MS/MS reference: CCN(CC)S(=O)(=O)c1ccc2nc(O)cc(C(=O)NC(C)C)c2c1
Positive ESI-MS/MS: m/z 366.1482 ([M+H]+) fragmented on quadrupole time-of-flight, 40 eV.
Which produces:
```text
131.0607|70
159.0559|175
187.0514|999
188.0490|109
203.0459|39
229.0978|65
230.1061|133
233.9860|30
```
Ion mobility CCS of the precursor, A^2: 188.3
